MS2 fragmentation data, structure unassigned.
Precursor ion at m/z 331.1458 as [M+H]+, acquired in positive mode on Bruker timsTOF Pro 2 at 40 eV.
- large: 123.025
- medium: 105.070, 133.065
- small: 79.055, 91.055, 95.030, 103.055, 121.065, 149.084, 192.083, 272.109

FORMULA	C18H19FN2O3
SMILES	C(C)(=O)NCc1ccc(C2CCCN2C(=O)c2ccccc2F)o1
